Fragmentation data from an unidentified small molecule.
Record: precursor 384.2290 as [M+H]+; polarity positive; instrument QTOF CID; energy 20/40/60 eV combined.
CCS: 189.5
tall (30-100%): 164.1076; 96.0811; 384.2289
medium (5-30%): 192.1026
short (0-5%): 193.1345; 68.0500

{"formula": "C22H29N3O3", "groups": "amide, methoxy, aniline nitrogen, benzene ring, piperidine, piperazine, pyrrolidine", "smiles": "COc1ccccc1N1CCN(C(=O)C2C3CCC(C3)N2C(=O)C2CC2)CC1"}
